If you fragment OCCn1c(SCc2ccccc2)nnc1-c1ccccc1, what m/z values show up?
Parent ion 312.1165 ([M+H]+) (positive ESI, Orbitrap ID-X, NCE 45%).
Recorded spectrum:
mass/charge            Relative intensity [%] Ion
91.054                 100                    C7H7+
177.036                13
178.044                9                      C8H8N3S+
268.092                2
312.118                3
